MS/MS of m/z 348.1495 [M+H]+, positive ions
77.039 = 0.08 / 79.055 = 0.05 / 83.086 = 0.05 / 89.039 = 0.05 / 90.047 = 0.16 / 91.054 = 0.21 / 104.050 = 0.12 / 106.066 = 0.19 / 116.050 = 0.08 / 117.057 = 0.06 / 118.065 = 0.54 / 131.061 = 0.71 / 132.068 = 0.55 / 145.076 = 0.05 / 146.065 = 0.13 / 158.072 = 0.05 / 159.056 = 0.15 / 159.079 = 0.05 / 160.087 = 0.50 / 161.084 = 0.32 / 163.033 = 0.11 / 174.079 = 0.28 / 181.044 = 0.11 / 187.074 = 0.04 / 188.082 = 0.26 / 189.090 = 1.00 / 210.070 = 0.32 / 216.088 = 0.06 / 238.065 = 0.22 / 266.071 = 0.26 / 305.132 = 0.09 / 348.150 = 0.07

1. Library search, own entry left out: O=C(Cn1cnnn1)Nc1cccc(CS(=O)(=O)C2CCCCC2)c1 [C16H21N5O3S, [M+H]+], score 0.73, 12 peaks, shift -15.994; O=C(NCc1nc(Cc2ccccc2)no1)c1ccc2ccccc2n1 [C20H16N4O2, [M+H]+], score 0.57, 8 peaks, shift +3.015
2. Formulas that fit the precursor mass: C16H21N5O2S (+1.8 ppm), C13H20ClF2N7 (-4.2 ppm), C18H22ClN3O2 (+6.2 ppm), C12H25Cl2F2N5 (-9.5 ppm), C21H21N3S (-9.8 ppm); 65 CHNOPSFCl formulas within 10 ppm
3. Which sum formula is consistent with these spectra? C16H21N5O2S
4. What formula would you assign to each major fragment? 266.071 C10H12N5O2S+, 118.065 C8H8N+, 91.054 C7H7+
5. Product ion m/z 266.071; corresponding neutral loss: C6H10
6. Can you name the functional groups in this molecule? amide; benzene ring
7. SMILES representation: O=C(Cn1cnnn1)Nc1cccc(CS(=O)C2CCCCC2)c1
8. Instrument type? Bruker timsTOF Pro 2
9. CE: 20/40/60 eV combined
10. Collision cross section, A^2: 176.5
